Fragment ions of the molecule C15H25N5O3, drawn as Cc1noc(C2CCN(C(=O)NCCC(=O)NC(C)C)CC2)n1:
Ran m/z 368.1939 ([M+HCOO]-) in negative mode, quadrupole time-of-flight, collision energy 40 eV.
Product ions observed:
major [>30%]: m/z 100.0764 [C5H10NO-] 166.0992 [C8H12N3O-] 322.1877 [C15H24N5O3-]
moderate [5-30%]: m/z 82.0674 [C5H8N-] 112.0768 [C6H10NO-] 155.0835 [C7H11N2O2-] 172.1087 [C7H14N3O2-]
